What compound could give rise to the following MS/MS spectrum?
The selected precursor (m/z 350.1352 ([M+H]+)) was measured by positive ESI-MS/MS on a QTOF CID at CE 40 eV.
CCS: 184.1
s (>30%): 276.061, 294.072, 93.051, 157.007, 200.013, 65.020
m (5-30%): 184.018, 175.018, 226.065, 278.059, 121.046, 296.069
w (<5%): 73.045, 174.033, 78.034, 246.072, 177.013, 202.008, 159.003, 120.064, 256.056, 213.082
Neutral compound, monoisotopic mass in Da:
349.1272
Give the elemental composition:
C14H21F2N3O3S
double_bond_equivalents:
5
What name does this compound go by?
N-[5-(tert-butylsulfamoyl)pyridin-2-yl]-3,3-difluoro-2,2-dimethylpropanamide
Structure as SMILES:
CC(C)(C)NS(=O)(=O)c1ccc(NC(=O)C(C)(C)C(F)F)nc1
